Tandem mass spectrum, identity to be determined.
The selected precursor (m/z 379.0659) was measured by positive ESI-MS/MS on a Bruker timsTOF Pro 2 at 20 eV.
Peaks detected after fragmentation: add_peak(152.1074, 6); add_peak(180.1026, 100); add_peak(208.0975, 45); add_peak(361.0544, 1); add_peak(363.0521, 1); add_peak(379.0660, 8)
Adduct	[M+H]+
Neutral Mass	378.0579
Formula	C17H19BrN2O3
Smiles	O=C(CN1C(=O)CC2(CCCCC2)C1=O)Nc1cccc(Br)c1
Name	N-(3-bromophenyl)-2-{1,3-dioxo-2-azaspiro[4.5]decan-2-yl}acetamide
